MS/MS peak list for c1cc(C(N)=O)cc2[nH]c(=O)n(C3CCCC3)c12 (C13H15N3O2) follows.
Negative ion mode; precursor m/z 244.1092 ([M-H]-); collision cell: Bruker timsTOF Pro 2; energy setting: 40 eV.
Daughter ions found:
[132.0323,5] [133.0404,57] [158.0358,36] [173.0597,7] [173.1080,3] [175.0384,32] [176.0463,100] [198.1035,3] [216.1143,6] [244.1092,3]
CCS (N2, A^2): 158.9
